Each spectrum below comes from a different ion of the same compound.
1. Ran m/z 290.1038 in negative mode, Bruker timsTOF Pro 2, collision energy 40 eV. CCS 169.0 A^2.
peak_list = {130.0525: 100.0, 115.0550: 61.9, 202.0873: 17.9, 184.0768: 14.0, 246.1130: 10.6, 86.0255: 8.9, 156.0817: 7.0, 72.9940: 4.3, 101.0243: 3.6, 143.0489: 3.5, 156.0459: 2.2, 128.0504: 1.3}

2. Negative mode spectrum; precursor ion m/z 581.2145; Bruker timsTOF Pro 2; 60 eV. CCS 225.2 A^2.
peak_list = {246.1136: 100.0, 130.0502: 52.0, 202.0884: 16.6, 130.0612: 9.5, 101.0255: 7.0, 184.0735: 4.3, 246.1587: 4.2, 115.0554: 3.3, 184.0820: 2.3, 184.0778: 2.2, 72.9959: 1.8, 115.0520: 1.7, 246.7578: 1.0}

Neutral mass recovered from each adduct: 291.1111 from 290.1038 as [M-H]-; 291.1109 from 581.2145 as [2M-H]-.
Formula: C15H17NO5
Fragments: from the [2M-H]- precursor, 246.1136 C14H16NO3-; 184.0735 C9H12O4-; 130.0502 C5H8NO3-; 115.0554 C9H7-; 101.0255 C4H5O3-
Smiles: O=C(NC1CC(C(=O)O)c2ccccc21)C1COCCO1
